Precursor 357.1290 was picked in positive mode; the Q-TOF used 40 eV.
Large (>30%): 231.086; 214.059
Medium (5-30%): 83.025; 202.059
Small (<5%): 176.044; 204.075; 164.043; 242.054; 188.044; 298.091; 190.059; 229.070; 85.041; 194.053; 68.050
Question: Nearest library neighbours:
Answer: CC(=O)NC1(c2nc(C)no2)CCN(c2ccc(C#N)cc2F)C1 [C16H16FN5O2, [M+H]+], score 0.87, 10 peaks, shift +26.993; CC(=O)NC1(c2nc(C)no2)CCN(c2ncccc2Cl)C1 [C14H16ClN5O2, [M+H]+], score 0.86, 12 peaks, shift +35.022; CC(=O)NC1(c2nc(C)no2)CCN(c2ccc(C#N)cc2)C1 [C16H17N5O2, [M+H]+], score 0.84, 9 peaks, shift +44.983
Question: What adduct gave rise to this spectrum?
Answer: [M+H]+
Question: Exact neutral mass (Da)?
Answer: 356.1209
Question: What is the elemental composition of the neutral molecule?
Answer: C14H15F3N6O2
Question: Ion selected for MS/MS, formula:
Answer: C14H16F3N6O2+
Question: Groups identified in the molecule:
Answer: amide; pyrrolidine; pyrimidine; trifluoromethyl
Question: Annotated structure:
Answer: N1(c2nccc(C(F)(F)F)n2)CCC(NC(C)=O)(c2nc(C)no2)C1
